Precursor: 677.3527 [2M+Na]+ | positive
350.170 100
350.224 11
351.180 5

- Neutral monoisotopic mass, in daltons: 327.1808
- So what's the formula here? C16H21N7O
- Any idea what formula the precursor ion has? C32H42N14NaO2+
- Major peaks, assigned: 350.170 C16H21N7NaO+
- Instrument: Bruker timsTOF Pro 2
- Which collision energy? 20 eV
- CCS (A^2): 245.9
